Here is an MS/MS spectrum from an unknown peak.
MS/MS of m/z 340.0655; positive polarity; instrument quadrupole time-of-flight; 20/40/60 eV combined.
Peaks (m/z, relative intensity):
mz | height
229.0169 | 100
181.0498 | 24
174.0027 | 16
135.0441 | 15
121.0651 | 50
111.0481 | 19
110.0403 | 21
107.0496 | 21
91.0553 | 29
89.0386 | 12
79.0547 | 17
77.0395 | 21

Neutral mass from [M+H]+: 340.0655 - 1.0073 = 339.0582 Da.
Formula: C15H14FNO5S, +1.6 ppm, RDBE 9 (one of 98 candidates at 10 ppm).
Fragment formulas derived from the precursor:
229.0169 C9H9O5S+, loss of C6H6FN
174.0027 C6H5FNO2S+, loss of C9H10O3
135.0441 C8H7O2+, loss of C7H8FNO3S
121.0651 C8H9O+, loss of C7H6FNO4S; methoxybenzyl
110.0403 C6H5FN+, loss of C9H10O5S
107.0496 C7H7O+, loss of C8H8FNO4S; hydroxybenzyl
89.0386 C7H5+, loss of C8H10FNO5S
79.0547 C6H7+, loss of C9H8FNO5S
Structure: c1(F)cccc(NS(=O)(=O)c2cc(CC(=O)O)ccc2OC)c1 (C15H14FNO5S).
